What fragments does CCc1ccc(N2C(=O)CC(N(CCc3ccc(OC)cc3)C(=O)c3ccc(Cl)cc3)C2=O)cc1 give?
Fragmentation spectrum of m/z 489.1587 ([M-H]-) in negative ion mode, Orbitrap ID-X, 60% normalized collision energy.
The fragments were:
**major (above 30% of base peak)** 154.0057, 41.9980, 180.0212
**moderate (5-30%)** 153.0112, 215.0816
